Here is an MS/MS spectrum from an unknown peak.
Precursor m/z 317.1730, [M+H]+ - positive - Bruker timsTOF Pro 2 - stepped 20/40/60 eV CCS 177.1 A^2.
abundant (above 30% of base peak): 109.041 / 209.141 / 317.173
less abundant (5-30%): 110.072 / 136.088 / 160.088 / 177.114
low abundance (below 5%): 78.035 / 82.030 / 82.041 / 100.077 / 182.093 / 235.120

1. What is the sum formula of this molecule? C15H20N6O2
2. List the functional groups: amide; methoxy; pyrrolidine; pyrazole
3. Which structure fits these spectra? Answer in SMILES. COC1CC(c2nc(C3CC3)n[nH]2)N(C(=O)c2cn[nH]c2C)C1
